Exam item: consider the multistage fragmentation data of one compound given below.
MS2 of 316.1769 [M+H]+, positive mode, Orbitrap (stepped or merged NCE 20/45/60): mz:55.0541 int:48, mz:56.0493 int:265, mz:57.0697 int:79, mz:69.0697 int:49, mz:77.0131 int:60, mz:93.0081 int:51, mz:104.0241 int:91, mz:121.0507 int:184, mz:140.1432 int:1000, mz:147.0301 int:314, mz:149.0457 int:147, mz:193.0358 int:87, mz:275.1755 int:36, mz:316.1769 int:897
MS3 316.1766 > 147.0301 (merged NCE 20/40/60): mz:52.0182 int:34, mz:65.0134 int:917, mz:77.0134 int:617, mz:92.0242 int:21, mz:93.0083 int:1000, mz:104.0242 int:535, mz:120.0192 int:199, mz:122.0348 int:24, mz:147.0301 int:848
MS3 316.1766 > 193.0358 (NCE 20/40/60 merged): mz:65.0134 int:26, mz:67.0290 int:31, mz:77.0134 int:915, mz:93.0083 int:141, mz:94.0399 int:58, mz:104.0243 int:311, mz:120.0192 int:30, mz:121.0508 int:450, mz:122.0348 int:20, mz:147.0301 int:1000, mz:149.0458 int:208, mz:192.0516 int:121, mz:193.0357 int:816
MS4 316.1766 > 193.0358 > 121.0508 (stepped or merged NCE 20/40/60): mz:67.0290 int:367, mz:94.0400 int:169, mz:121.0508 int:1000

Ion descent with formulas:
C16H22N5O2+ -(C10H19NO)-> C6H3N4O+
Candidate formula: C16H21N5O2
Structure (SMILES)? CC(C)(C)C1CCN(C(=O)c2nc3cncnc3[nH]c2=O)CC1
